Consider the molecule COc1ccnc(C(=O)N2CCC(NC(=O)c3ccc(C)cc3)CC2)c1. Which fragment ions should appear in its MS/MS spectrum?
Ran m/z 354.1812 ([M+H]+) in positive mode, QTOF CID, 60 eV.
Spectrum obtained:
**S [over 30%]** 91.055 [C7H7+],108.045 [C6H6NO+],119.050 [C8H7O+]
**M [5 to 30%]** 93.022 [C5H3NO+]
**W [up to 5%]** 126.056
CCS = 187.7
